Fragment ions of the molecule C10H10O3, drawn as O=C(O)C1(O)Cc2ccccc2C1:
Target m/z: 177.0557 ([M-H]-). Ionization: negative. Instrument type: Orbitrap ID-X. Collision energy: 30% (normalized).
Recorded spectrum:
# > 30 %
115.0548 [C9H7-]
# 5–30 %
131.0497 [C9H7O-] / 159.0444 [C10H7O2-]
# ≤ 5 %
105.0705 [C8H9-] / 177.0550 [C10H9O3-]
